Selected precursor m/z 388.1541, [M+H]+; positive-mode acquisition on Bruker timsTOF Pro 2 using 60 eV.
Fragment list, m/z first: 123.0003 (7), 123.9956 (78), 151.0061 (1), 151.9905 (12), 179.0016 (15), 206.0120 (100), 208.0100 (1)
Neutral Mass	387.1462
Fragments	206.0120 C9H5ClN3O+; 151.9905 C7H3ClNO+; 123.9956 C6H3ClN+; 123.0003 C7H4Cl+
Formula	C19H22ClN5O2
Smiles	c1cc(Cl)cc(C(=O)N2CCCC(C(=O)N3CCCC3)C2)c1-n1cncn1
Name	1-[5-chloro-2-(1H-1,2,4-triazol-1-yl)benzoyl]-3-(pyrrolidine-1-carbonyl)piperidine
